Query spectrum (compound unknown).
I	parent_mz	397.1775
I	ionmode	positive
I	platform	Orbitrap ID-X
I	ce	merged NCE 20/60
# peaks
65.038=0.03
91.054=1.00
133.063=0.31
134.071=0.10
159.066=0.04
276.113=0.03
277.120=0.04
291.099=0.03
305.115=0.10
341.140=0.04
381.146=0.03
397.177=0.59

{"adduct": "[M+H]+", "neutral_losses": "C7H8 (toluene) to 305.115", "formula": "C23H20N6O", "smiles": "n1c(N)n(-c2nc(NCc3ccccc3)c3cccc(OC)c3n2)c2ccccc12"}
